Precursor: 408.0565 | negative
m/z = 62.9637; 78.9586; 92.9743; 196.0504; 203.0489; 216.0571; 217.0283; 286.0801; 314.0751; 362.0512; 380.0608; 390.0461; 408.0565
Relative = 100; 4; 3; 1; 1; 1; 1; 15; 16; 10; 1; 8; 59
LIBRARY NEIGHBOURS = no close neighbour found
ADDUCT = [M-H]-
FORMULA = C14H15F3N3O6P
CLASS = Diazanaphthalenes / Benzodiazines
SMILES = C(F)(F)(F)c1cc2[nH]c(=O)c(=O)n(CP(=O)(O)O)c2cc1N1CCOCC1
NAME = Fanapanel
INSTRUMENT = Orbitrap ID-X
COLLISION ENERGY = merged NCE 20/45/60
